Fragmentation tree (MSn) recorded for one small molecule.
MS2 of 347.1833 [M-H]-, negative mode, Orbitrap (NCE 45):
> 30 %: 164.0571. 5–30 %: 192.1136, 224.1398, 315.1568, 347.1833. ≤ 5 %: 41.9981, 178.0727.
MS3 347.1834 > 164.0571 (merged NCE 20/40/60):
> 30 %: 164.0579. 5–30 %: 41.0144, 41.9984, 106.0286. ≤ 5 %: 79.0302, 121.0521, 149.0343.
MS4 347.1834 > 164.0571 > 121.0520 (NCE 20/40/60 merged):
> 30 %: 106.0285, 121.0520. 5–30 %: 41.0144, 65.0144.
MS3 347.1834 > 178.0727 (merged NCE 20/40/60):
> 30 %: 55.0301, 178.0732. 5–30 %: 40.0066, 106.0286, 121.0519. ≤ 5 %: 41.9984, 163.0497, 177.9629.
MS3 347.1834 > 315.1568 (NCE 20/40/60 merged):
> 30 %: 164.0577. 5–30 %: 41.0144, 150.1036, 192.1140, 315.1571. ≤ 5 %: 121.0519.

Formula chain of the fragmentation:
C16H23N6O3- -(C10H17NO2)-> C6H6N5O- -(CHNO)-> C5H5N4-
C16H23N6O3- -(C9H15NO2)-> C7H8N5O-
C16H23N6O3- -(CH4O)-> C15H19N6O2-
Molecular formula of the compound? C16H24N6O3. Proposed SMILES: COC(=O)C1CCN(CCCNc2nc3c(cnn3C)c(=O)[nH]2)CC1.
